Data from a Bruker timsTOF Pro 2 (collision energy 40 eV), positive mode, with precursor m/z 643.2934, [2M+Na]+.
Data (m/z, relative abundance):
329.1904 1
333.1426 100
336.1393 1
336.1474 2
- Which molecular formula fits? C15H22N2O5
- Identify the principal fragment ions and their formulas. 333.1426 C15H22N2NaO5+
